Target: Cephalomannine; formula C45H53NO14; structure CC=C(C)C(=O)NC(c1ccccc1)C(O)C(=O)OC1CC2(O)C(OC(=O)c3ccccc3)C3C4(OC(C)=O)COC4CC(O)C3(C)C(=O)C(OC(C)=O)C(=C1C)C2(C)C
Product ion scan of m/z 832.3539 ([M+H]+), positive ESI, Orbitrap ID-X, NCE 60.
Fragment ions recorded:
55.0541 / 70
77.0384 / 18
79.0541 / 11
83.0490 / 100
91.0541 / 32
93.0697 / 14
95.0490 / 44
100.0756 / 11
105.0334 / 81
105.0698 / 28
119.0856 / 10
121.0647 / 11
133.0647 / 9
133.1011 / 10
179.0861 / 12
181.1012 / 9
